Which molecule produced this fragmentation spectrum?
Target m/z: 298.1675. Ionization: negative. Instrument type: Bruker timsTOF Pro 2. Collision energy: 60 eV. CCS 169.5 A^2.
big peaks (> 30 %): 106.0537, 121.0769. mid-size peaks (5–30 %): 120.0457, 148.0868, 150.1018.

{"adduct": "[M-H]-", "formula": "C16H21N5O", "groups": "amide, piperidine, imidazole, pyrazole", "smiles": "O=C(C1CCc2cn[nH]c2C1)N1CCC(c2c[nH]cn2)CC1"}
